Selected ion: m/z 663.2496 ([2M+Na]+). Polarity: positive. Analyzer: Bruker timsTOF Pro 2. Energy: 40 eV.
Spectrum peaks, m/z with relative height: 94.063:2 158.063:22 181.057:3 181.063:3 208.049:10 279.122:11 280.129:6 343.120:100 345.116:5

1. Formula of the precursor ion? C30H40N8NaO4S2+
2. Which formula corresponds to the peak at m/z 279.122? C14H16N4NaO+
3. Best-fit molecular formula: C15H20N4O2S
4. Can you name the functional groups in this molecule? urea; benzene ring; pyrazole
5. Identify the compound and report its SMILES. CC(CS(C)=O)N(C)C(=O)Nc1ccn(-c2ccccc2)n1
